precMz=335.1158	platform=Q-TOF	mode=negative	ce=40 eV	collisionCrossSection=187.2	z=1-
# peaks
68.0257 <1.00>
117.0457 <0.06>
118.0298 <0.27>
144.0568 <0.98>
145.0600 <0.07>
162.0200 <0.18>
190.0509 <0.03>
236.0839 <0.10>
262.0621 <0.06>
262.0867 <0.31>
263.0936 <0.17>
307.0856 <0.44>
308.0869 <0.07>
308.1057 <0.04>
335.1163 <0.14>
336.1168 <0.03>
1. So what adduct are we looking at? [M-H]-
2. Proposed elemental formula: C18H16N4O3
3. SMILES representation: c1cc(C(=O)OCC)ccc1NC(=O)c1cccc(-n2cncn2)c1
4. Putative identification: ethyl 4-[3-(1H-1,2,4-triazol-1-yl)benzamido]benzoate
